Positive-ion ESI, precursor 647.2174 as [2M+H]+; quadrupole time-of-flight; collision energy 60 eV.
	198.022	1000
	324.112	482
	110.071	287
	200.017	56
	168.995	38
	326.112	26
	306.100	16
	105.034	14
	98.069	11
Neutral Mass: 323.1052
Formula: C13H17N5O3S
Precursor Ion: C26H35N10O6S2+
Smiles: CCn1cnnc1CNC(=O)c1cccc(S(=O)(=O)NC)c1
